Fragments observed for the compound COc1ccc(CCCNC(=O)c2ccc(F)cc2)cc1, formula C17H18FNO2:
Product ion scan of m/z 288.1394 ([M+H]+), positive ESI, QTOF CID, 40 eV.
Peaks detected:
#mass	Abundance	Annotation
123.0245	100	C7H4FO+
95.0298	33	C6H4F+
121.0652	25	C8H9O+
91.0547	3	C7H7+
75.0234	3	C6H3+
